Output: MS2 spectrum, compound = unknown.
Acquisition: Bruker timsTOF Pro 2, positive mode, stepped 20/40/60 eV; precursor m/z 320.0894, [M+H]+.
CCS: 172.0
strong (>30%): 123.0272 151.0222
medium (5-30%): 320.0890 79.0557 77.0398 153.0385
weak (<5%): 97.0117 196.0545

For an [M+H]+ ion, the uncharged species has mass 320.0894 - 1.0073 = 319.0821 Da.
10 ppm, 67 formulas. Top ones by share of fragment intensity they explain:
C12H18NO7P +0.1 ppm, 100%
C15H17N3OS2 +2.6 ppm, 100%
C14H13N3O6 +5.3 ppm, 100%
Tie-break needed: C15H17N3OS2 = C14H13N3O6 on fragment coverage. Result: C15H17N3OS2 (+2.6 ppm, RDBE 9).
Which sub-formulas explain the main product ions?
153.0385 C8H9OS+, loss of C7H9N3S
151.0222 C8H7OS+, loss of C7H11N3S
123.0272 C7H7S+, loss of C8H11N3OS
Structural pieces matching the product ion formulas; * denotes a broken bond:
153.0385 *C(=O)c1sccc1C1CC1
151.0222 *C(=O)c1sccc1C1CC1
123.0272 *c1sccc1C1CC1
Identified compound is 1-(3-cyclopropylthiophene-2-carbonyl)-4-(1,3-thiazol-2-yl)piperazine; C15H17N3OS2; O=C(c1sccc1C1CC1)N1CCN(c2nccs2)CC1
